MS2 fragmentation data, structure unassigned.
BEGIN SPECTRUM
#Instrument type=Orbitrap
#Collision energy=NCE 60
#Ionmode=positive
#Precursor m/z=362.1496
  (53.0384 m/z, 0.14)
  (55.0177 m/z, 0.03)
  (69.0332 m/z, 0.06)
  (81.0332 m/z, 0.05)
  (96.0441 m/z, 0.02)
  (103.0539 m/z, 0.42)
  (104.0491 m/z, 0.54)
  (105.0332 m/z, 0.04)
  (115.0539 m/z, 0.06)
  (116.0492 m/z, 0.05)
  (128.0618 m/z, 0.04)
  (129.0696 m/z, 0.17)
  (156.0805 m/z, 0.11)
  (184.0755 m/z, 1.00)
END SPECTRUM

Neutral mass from [M+H]+: 362.1496 - 1.0073 = 361.1423 Da.
We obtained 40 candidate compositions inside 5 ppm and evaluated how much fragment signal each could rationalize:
C11H17F2N9O3 +0.2 ppm, 100%
C21H19N3O3 -0.9 ppm, 100%
C16H20ClN7O +1.5 ppm, 100%
Tie-break: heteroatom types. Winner C21H19N3O3 (-0.9 ppm, RDBE 14); runner-up C11H17F2N9O3 needs more element kinds.
Fragment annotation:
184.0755 C12H10NO+, loss of C9H10N2O2
156.0805 C11H10N+, loss of C10H10N2O3
116.0492 C8H6N+, loss of C13H14N2O3
105.0332 C7H5O+, loss of C14H15N3O2; benzoyl
104.0491 C7H6N+, loss of C14H14N2O3
Substructures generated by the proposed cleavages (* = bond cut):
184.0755 *c1nc(-c2ccccc2)oc1C1CC1
105.0332 *C(=O)c1cccc(*)c1
These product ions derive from CNC(=O)c1cccc(NC(=O)c2nc(-c3ccccc3)oc2C2CC2)c1, molecular formula C21H19N3O3.
